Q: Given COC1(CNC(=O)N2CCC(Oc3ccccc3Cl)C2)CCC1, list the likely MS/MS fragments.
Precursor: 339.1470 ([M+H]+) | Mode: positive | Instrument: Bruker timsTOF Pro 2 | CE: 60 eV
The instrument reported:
mz INTENSITY
99.0000 481
125.0157 999
126.9951 306
131.0496 266
145.0650 171
146.0728 202
153.0108 357
CCS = 177.1
